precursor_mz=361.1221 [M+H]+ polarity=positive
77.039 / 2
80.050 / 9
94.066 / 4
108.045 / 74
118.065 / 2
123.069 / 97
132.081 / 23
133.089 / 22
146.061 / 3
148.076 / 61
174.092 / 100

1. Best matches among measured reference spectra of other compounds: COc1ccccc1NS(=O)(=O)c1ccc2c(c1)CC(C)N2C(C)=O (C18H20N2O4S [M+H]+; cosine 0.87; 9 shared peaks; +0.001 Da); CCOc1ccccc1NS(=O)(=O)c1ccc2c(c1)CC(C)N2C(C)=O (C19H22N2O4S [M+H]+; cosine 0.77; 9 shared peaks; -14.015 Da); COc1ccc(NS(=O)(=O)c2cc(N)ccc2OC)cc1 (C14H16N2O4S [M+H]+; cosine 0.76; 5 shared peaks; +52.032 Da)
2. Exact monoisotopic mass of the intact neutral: 360.1144
3. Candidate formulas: C18H20N2O4S (+1.2 ppm), C16H22FO6P (+2.8 ppm), C13H27Cl2N2O3P (+3.3 ppm), C15H19ClF2N4O2 (-4.5 ppm); 107 CHNOPSFCl formulas within 10 ppm
4. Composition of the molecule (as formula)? C18H20N2O4S
5. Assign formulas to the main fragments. 174.092 C11H12NO+; 148.076 C9H10NO+; 132.081 C9H10N+; 123.069 C7H9NO+; 108.045 C6H6NO+
6. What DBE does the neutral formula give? 10
7. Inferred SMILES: COc1ccccc1NS(=O)(=O)c1ccc2c(c1)CCCN2C(C)=O
8. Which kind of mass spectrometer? Bruker timsTOF Pro 2
9. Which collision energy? 40 eV
10. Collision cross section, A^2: 188.4
